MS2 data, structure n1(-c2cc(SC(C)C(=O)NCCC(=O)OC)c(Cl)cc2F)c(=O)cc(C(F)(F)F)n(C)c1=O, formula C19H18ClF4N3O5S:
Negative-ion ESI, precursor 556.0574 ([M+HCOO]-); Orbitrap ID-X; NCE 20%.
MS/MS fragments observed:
44.9977: 100.0, 150.0167: 20.6, 168.0275: 9.6, 455.0443: 11.3
